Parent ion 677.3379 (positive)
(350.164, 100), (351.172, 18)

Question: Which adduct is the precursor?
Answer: [2M+Na]+
Question: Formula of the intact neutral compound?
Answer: C19H22FN3O
Question: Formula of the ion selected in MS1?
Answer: C38H44F2N6NaO2+
Question: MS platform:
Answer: Bruker timsTOF Pro 2
Question: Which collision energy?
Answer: 20 eV
Question: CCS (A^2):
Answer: 261.2
